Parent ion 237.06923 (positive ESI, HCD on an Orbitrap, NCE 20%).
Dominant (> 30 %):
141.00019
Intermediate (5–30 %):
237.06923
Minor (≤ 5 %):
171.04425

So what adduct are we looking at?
[M+H]+
Monoisotopic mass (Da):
236.0619
Top-ranked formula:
C11H12N2O2S
Give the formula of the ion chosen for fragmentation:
C11H13N2O2S+
What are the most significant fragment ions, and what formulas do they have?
141.00019 C6H5O2S+
Class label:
Organoheterocyclic compounds > Thiophenes > Thiophene carboxylic acids and derivatives
Deduced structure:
Cc1cc(C)n(Cc2csc(C(=O)O)c2)n1
